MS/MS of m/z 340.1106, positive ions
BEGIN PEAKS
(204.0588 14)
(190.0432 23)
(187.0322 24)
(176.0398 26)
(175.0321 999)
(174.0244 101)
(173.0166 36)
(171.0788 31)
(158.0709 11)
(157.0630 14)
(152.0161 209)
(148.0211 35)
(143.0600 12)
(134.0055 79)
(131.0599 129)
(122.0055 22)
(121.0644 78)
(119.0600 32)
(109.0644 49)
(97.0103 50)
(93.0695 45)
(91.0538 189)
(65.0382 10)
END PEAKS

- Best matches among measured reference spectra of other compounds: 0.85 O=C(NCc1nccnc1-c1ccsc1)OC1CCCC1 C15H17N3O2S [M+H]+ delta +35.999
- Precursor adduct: [M+H]+
- What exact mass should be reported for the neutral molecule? 339.1041
- Give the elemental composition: C18H17N3O2S
- Which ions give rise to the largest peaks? 175.0321 C9H7N2S+; 174.0244 C9H6N2S+; 121.0644 C8H9O+; 109.0644 C7H9O+; 91.0538 C7H7+
- Top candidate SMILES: Cc1ccccc1OCC(=O)NCc1nccnc1-c1ccsc1
- Instrument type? Orbitrap ID-X
- Which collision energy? NCE 60
